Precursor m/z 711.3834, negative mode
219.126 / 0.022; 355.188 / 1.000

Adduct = [2M-H]-
Formula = C18H24N6O2
Fragments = 355.188 C18H23N6O2-
Groups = amide, methoxy, pyrrolidine, pyrimidine
Smiles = COCc1n[nH]c(C2CN(C(=O)c3cc(C)nc(C)n3)CC2C2CC2)n1
Instrument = Bruker timsTOF Pro 2
Collision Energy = 20/40/60 eV combined
Ccs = 266.7
